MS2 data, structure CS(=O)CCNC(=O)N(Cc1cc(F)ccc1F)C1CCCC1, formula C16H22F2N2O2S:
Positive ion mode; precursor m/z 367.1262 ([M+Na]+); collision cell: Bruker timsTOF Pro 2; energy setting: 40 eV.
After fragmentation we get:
# small peaks
112.1109, 95.0306, 303.1338, 170.0953, 235.0596, 110.0791, 290.1197 [C16H20NO2S+], 123.0246
# mid-size peaks
96.0281, 246.1039, 95.0229, 163.0793, 303.1253 [C15H18F2N2NaO+], 367.1237 [C16H22F2N2NaO2S+], 213.0843, 235.0651 [C10H10F2N2NaO+], 159.0417
# big peaks
156.0091 [C4H7NNaO2S+], 177.0999 [C8H14N2NaO+], 163.0852
Ion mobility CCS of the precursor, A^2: 182.5
